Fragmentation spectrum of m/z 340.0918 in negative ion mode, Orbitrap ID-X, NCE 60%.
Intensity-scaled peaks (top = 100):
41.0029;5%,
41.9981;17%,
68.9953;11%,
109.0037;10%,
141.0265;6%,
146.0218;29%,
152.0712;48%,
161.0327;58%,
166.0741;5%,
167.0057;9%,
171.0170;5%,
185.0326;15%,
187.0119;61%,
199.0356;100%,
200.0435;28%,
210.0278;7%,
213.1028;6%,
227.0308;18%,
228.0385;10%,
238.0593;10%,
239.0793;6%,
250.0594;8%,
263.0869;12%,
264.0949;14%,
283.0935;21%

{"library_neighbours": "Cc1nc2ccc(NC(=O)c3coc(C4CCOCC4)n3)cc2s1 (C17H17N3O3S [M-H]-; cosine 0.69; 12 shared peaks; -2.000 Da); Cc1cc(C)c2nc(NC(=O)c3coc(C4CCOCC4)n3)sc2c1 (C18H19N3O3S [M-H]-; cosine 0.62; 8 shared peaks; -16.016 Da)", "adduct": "[M-H]-", "candidate_formulas": "C15H14F3N3O3 (+1.0 ppm), C14H25Cl2NO2S (+2.3 ppm), C20H20ClNS (-4.2 ppm); 40 CHNOPSFCl formulas within 5 ppm", "formula": "C15H14F3N3O3", "fragments": "283.0935 C13H12F3N3O-; 264.0949 C13H12F2N3O-; 228.0385 C9H5F3N3O-; 161.0327 C6H4F3N2-; 152.0712 C8H10NO2-; 146.0218 C6H3F3N-; 68.9953 CF3-; 41.9981 CNO-", "smiles": "O=C(Nc1ccc(C(F)(F)F)nc1)c1coc(C2CCOCC2)n1"}
